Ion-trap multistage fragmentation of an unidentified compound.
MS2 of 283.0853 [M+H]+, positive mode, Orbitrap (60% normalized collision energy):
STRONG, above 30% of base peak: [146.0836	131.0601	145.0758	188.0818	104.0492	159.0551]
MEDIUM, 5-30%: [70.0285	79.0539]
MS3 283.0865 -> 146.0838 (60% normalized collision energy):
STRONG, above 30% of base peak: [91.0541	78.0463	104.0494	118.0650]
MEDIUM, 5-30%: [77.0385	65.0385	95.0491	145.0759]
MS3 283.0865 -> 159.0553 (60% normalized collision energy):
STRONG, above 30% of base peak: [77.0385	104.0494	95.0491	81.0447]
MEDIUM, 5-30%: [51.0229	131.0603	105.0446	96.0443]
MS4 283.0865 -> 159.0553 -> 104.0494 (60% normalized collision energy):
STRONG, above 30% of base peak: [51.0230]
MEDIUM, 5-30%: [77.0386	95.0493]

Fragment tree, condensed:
C11H15N4O3S+ -(C2H8N2O2S)-> C9H7N2O+ -(C2HNO)-> C7H6N+
1. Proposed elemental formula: C11H14N4O3S
2. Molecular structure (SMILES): Cc1c(C(=O)NCCS(N)(=O)=O)ccc2cncn12
